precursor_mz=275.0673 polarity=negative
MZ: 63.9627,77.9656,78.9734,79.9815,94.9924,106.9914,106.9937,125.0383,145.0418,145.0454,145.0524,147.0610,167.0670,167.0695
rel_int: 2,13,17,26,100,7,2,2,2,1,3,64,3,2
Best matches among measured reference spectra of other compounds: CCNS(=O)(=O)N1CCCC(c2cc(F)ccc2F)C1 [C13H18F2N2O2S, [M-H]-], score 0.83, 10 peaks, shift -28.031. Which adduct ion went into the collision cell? [M-H]-. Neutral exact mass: 276.0744. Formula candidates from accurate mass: C11H14F2N2O2S (+0.6 ppm), C19H10F2 (-1.7 ppm), C9H8N8O3 (+9.6 ppm); 38 CHNOPSFCl formulas within 10 ppm. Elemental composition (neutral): C11H14F2N2O2S. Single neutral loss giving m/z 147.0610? CH5FN2O2S. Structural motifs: sulfonamide; benzene ring; piperidine; aryl fluoride. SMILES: NS(=O)(=O)N1CCCC(c2cc(F)ccc2F)C1. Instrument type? Bruker timsTOF Pro 2. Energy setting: 40 eV. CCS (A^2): 158.8.
